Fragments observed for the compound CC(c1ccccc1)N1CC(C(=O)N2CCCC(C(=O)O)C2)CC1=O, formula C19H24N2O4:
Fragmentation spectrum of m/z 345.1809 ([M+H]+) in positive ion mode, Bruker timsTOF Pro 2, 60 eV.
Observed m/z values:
tall: 105.070 [C8H9+] 112.076 [C6H10NO+]
medium: 77.039 [C6H5+] 79.055 [C6H7+] 84.081 [C5H10N+] 103.055 [C8H7+] 124.076 [C7H10NO+] 166.087 [C9H12NO2+]
CCS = 180.2
